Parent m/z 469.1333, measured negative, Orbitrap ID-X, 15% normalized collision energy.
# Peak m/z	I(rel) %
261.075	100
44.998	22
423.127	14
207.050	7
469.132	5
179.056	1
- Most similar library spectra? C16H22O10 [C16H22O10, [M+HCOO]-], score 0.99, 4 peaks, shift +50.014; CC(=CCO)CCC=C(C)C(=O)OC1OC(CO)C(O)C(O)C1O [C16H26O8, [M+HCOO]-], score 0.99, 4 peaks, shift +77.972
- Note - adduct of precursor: [M+HCOO]-
- Calculate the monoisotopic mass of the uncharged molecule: 424.1369
- Based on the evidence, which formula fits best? C20H24O10
- What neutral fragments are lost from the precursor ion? CH2O2 (formic acid from the adduct) to 423.127
- Where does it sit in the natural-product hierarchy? Shikimates and Phenylpropanoids > Coumarins
- Identified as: Rutarin
- Suggested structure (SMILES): CC(C)(O)C1Cc2cc3ccc(=O)oc3c(OC3OC(CO)C(O)C(O)C3O)c2O1
- Common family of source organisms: Rutaceae
